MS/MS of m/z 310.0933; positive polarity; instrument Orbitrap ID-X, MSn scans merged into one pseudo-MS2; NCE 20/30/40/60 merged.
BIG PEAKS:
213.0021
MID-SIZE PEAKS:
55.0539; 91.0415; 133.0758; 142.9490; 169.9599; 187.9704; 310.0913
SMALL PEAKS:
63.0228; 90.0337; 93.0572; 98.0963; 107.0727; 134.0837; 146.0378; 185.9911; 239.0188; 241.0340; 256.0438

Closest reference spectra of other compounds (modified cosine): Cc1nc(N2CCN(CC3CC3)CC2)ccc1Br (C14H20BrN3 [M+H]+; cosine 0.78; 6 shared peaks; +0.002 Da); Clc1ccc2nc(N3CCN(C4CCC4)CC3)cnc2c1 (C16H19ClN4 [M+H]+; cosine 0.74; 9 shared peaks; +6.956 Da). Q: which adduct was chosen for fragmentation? [M+H]+. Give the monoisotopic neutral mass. 309.0857. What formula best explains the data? C15H19NO2S2. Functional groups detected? sulfonamide; benzene ring; thiophene. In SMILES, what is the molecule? Cc1cc(C)c(C)c(S(=O)(=O)NCc2cccs2)c1C. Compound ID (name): [(2,3,5,6-tetramethylphenyl)sulfonyl](2-thienylmethyl)amine.
